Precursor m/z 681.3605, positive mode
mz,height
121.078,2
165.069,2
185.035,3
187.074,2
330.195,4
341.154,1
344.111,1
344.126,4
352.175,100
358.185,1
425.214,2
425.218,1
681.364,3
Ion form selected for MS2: [2M+Na]+. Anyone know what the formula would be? C17H23N5O2. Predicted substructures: amide; methoxy; secondary amine; benzene ring. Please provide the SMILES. COc1ccc(C)cc1CCNC(=O)C1Cn2c(C)nnc2CN1. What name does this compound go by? N-[2-(2-methoxy-5-methylphenyl)ethyl]-3-methyl-5H,6H,7H,8H-[1,2,4]triazolo[4,3-a]pyrazine-6-carboxamide. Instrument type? Bruker timsTOF Pro 2. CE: stepped 20/40/60 eV. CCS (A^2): 257.8.
